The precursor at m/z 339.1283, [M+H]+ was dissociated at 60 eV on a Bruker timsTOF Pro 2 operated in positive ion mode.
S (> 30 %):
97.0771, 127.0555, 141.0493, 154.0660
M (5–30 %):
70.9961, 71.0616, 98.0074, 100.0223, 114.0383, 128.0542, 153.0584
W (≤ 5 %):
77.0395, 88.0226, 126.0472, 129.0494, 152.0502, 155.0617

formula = C18H18N4OS
smiles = CN(C)c1nc(CNC(=O)c2cncc(-c3ccccc3)c2)cs1
